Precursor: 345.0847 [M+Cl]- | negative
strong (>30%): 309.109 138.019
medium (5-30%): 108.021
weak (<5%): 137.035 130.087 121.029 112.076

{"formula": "C14H18N2O6", "fragments": "309.109 C14H17N2O6-; 138.019 C6H4NO3-; 112.076 C6H10NO-", "neutral_losses": "ClH (hydrogen chloride) to 309.109", "smiles": "CC(C)(CCC(=O)O)NC(=O)COc1ccc([N+](=O)[O-])cc1", "instrument": "Orbitrap ID-X", "collision_energy": "merged NCE 15/20/60"}
